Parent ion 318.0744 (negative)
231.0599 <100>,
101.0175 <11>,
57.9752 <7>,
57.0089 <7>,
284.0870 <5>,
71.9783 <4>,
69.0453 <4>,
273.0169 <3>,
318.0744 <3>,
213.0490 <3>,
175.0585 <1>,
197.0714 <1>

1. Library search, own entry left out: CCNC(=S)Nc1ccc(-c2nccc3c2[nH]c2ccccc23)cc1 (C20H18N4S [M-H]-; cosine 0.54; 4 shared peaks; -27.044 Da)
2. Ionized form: [M-H]-
3. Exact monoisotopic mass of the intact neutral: 319.0813
4. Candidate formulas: C7H10F5N7O2 (+0.2 ppm), C15H17N3OS2 (+1.2 ppm), C8H14F4N5O2P (-1.4 ppm), C14H19ClFNO2S (+2.4 ppm); 33 CHNOPSFCl formulas within 5 ppm
5. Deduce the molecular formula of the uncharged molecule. C15H17N3OS2
6. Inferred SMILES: CCNC(=S)NNC(=O)c1csc(C)c1-c1ccccc1
7. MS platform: Orbitrap ID-X
8. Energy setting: NCE 30
